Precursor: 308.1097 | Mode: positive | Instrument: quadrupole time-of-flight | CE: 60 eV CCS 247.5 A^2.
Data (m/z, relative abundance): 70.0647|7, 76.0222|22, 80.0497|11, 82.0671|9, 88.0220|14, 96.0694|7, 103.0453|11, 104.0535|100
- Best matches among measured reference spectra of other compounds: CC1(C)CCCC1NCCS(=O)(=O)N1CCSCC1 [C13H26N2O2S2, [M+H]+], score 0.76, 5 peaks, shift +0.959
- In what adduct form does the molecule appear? [M+H]+
- Formulas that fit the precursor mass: C11H21N3O3S2 (0.0 ppm), C10H21Cl2F2N3O (-1.8 ppm), C11H15F6NO2 (+5.6 ppm), C9H20F3N3OS2 (+7.9 ppm); 41 CHNOPSFCl formulas within 10 ppm
- Deduce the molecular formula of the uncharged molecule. C11H21N3O3S2
- What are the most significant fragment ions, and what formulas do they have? 104.0535 C4H10NS+; 103.0453 C4H9NS+; 96.0694 C5H8N2+; 88.0220 C3H6NS+; 82.0671 C5H8N+; 80.0497 C5H6N+; 76.0222 C2H6NS+; 70.0647 C4H8N+
- Which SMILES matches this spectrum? C=C(C)CNC(=O)NCCS(=O)(=O)N1CCSCC1
- Identify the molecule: 3-(2-methylprop-2-en-1-yl)-1-[2-(thiomorpholine-4-sulfonyl)ethyl]urea
